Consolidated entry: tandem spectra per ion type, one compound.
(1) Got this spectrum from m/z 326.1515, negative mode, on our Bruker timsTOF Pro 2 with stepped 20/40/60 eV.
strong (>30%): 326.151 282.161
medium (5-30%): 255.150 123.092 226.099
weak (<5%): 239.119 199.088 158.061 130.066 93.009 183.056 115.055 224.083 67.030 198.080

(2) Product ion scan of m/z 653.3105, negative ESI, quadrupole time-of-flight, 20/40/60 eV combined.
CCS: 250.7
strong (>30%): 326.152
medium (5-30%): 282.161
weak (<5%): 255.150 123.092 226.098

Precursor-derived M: 327.1588 from 326.1515 as [M-H]-, 327.1589 from 653.3105 as [2M-H]-.
formula	C18H21N3O3
fragments	from the [M-H]- precursor, 282.161 C17H20N3O-, 255.150 C16H19N2O-, 239.119 C15H15N2O-, 226.099 C13H12N3O-, 123.092 C7H11N2-
smiles	c1ccc2c(c1)CN(C(=O)c1cnn(C(C)(C)C)c1)C(C(=O)O)C2
name	2-(1-tert-butyl-1H-pyrazole-4-carbonyl)-1,2,3,4-tetrahydroisoquinoline-3-carboxylic acid
